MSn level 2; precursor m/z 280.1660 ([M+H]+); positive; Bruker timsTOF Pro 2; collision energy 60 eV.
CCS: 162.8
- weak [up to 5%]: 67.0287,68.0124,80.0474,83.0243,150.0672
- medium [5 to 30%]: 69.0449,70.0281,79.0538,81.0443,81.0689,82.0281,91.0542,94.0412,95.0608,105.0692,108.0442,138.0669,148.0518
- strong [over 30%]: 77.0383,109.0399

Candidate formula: C14H21N3O3
Annotation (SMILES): COc1ccnc(NCC2(C3(O)CCOCC3)CC2)n1
Which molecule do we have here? 4-(1-{[(4-methoxypyrimidin-2-yl)amino]methyl}cyclopropyl)oxan-4-ol
